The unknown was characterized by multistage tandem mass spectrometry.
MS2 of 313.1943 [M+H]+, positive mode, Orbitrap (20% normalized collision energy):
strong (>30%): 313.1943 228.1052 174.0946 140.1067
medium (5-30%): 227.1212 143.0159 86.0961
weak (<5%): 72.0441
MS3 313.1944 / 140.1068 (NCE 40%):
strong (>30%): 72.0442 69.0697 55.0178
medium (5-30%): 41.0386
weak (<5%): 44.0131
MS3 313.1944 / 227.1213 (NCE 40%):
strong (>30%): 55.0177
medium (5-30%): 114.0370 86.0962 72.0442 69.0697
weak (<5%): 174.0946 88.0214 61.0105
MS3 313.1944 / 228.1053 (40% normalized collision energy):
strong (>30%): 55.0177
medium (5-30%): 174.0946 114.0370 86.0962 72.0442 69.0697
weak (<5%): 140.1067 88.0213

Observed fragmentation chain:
C16H29N2O2S+, minus C8H15NOS gives C8H14NO+
C16H29N2O2S+, minus C5H10O gives C11H19N2OS+
C16H29N2O2S+, minus C5H11N gives C11H18NO2S+
1. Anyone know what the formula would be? C16H28N2O2S
2. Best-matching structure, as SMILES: C(CC(=O)NC1CCCC1)SCCC(=O)NC1CCCC1
